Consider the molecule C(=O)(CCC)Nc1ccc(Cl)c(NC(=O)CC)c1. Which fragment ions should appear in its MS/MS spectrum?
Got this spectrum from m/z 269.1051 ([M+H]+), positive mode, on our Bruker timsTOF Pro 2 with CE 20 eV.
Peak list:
mz            norm. int. %  label
269.106       100           C13H18ClN2O2+
213.080       78            C10H14ClN2O+
199.064       71            C9H12ClN2O+
143.038       44            C6H8ClN2+
251.095       29            C13H16ClN2O+
144.021       3
108.068       2
